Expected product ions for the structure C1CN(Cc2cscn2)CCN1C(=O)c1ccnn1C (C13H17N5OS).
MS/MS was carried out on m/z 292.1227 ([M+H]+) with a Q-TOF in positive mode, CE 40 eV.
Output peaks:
70.996	11
84.069	3
98.007	100
109.040	97
151.034	4
152.083	11
178.044	3
178.099	11
206.039	32
207.125	3
Ion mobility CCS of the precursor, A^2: 170.2
